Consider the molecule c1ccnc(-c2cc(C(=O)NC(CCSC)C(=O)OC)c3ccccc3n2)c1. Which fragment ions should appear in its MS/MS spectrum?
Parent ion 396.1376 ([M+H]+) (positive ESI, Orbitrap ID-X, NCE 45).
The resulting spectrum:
<x>205.0755 206.0833 233.0705 288.1128 320.1027</x>
<relInt>100 8 47 19 2</relInt>
<ann>"C14H9N2+" "" "C15H9N2O+" "C18H14N3O+" "C18H14N3O3+"</ann>
